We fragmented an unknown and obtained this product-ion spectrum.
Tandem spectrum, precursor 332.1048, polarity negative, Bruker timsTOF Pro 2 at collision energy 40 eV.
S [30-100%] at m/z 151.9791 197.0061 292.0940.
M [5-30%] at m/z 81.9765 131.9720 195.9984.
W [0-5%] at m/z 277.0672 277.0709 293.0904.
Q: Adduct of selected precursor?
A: [M-H]-
Q: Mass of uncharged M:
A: 333.1123
Q: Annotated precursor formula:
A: C14H17F3N3OS-
Q: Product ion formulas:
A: 292.0940 C14H15FN3OS-; 277.0709 C13H12FN3OS-; 195.9984 C7H3FN3OS-; 151.9791 C4HF3NS-; 131.9720 C4F2NS-
Q: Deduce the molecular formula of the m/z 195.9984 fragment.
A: C7H3FN3OS-
Q: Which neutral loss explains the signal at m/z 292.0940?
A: F2H2
Q: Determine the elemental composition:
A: C14H18F3N3OS
Q: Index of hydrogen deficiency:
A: 6
Q: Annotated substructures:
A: urea, thiazole, trifluoromethyl
Q: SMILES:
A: C1=CCCC(CNC(=O)N(C)Cc2nc(C(F)(F)F)cs2)C1
